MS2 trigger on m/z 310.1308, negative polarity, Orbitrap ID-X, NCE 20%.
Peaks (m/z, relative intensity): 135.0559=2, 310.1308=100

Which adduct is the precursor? [M-H]-
Provide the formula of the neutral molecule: C16H17N5O2
Q: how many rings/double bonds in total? 11
Assigned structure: O=C(Nc1cnc(CC2CC2)nc1)c1cc(=O)[nH]c(C2CC2)n1
